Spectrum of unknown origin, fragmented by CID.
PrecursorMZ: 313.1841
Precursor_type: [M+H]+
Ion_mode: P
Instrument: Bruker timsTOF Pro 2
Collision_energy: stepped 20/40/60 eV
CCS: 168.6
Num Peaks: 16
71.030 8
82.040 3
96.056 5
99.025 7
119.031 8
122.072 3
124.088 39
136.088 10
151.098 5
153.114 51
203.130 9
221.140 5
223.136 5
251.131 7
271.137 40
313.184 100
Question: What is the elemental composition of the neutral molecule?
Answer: C15H22F2N4O
Question: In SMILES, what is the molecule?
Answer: CC(C)n1cnnc1C1CCCN(C(=O)C2C(C)C2(F)F)C1
